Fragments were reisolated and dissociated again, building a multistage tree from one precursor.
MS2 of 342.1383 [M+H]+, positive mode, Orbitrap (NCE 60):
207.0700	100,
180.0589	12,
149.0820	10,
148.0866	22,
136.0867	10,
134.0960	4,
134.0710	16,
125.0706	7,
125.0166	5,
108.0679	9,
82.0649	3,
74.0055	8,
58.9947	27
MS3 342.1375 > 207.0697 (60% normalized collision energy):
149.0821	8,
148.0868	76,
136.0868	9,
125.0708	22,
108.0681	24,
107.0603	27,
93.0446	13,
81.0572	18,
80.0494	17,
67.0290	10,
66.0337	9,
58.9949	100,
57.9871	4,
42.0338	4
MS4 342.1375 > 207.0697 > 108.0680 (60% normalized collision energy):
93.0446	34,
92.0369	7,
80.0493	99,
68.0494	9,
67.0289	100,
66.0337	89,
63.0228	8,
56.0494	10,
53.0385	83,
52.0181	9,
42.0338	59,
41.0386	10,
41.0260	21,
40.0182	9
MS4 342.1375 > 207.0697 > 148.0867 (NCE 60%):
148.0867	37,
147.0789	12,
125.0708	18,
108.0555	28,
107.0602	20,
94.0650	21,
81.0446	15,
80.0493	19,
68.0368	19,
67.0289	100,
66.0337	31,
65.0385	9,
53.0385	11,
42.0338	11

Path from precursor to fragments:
C17H20N5OS+ -(C8H9NO)-> C9H11N4S+ -(CHNS)-> C8H10N3+
Formula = C17H19N5OS
Smiles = Cc1ccc(NC(=O)C(C)Sc2nc3nc(C)cc(C)n3n2)cc1
